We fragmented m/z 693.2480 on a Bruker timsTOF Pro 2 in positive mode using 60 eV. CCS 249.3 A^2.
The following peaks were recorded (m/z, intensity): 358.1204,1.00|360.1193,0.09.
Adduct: [2M+Na]+
What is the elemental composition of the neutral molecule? C16H21N3O3S
Formula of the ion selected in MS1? C32H42N6NaO6S2+
